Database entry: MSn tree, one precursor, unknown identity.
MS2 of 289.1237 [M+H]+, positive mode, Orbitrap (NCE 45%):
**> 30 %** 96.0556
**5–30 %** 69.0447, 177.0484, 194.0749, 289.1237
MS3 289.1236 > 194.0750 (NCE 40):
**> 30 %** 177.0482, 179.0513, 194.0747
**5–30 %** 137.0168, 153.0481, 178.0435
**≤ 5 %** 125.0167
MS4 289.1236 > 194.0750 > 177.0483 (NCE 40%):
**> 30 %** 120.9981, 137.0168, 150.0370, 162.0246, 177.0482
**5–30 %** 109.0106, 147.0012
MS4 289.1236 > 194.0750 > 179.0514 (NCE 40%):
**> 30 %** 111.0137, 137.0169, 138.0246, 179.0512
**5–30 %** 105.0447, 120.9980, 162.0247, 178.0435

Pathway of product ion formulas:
C13H17N6S+ -(C4H5N3)-> C9H12N3S+ -(H3N)-> C9H9N2S+
C13H17N6S+ -(C4H5N3)-> C9H12N3S+ -(CH3)-> C8H9N3S+
Chemical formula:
C13H16N6S
Inferred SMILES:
CCc1cc2c(NCc3cnn(C)n3)nc(C)nc2s1
